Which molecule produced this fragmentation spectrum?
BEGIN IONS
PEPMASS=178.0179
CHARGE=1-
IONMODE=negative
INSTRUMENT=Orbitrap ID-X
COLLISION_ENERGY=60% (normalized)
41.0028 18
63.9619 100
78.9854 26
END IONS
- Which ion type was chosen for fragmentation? [M-H]-
- Which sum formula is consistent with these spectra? C5H9NO4S
- SMILES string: CS(=O)(=O)N1CC(C(=O)O)C1
